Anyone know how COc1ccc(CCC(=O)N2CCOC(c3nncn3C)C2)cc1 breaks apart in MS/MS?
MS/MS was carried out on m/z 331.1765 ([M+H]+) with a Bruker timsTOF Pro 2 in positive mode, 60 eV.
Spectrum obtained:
W (≤ 5 %) at m/z 106.043, 110.072 [C5H8N3+].
M (5–30 %) at m/z 72.045 [C3H6NO+], 77.039 [C6H5+], 78.046 [C6H6+], 86.060 [C4H8NO+], 91.055 [C7H7+], 96.056 [C4H6N3+], 98.072 [C4H8N3+], 114.067 [C4H8N3O+], 140.082 [C6H10N3O+], 169.109 [C7H13N4O+].
S (> 30 %) at m/z 84.056 [C3H6N3+], 121.065 [C8H9O+].
Ion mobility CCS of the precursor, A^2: 166.7
